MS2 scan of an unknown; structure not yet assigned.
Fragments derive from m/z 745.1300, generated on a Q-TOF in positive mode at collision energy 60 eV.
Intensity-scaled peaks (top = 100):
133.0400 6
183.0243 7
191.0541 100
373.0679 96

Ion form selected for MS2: [2M+H]+
Suggest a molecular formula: C13H11F3N6O2S
Canonical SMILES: O=S(=O)(c1c[nH]c2ncccc12)N1CCn2c(nnc2C(F)(F)F)C1
Record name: 7-{1H-pyrrolo[2,3-b]pyridine-3-sulfonyl}-3-(trifluoromethyl)-5H,6H,7H,8H-[1,2,4]triazolo[4,3-a]pyrazine
